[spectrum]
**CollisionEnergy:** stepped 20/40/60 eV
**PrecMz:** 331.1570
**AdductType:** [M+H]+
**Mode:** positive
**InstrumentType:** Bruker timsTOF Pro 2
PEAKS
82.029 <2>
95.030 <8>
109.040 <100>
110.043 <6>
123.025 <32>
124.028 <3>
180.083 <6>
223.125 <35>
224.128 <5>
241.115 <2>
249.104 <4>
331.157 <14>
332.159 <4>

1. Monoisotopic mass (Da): 330.1492
2. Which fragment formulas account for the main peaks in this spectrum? 223.125 C12H16FN2O+, 123.025 C7H4FO+, 109.040 C5H5N2O+
3. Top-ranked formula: C17H19FN4O2
4. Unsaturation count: 10
5. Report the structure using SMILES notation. c1n[nH]c(C)c1C(=O)N1CCCN(C(=O)c2ccc(F)cc2)CC1
